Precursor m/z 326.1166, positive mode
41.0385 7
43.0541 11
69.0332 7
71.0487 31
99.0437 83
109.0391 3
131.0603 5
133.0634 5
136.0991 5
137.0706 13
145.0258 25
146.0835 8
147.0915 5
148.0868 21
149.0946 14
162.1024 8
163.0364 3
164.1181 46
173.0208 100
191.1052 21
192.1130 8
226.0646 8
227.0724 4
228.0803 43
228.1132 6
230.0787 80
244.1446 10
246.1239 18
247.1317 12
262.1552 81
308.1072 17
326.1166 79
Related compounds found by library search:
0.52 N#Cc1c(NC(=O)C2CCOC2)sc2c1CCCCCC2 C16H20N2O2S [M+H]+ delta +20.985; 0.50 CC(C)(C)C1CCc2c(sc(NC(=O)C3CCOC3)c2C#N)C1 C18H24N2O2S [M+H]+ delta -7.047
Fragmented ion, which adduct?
[M+H]+
Candidate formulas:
C12H21F2N3OS2 (-0.3 ppm), C14H19N3O4S (-0.9 ppm), C17H15F4NO (+1.1 ppm), C7H16F5N7S (-4.6 ppm); 26 CHNOPSFCl formulas within 5 ppm
Which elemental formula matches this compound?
C14H19N3O4S
Which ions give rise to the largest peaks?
262.1552 C14H20N3O2+; 228.0803 C9H14N3O2S+; 164.1181 C9H14N3+; 99.0437 C5H7O2+; 71.0487 C4H7O+
Groups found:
amide, aniline nitrogen, sulfonamide, benzene ring
Give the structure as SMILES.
Cc1cc2c(cc1NC(=O)C1CCOC1)N(C)S(=O)(=O)N2C
Instrument:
Orbitrap ID-X, MSn scans merged into one pseudo-MS2
CE:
merged NCE 20/30/40/60
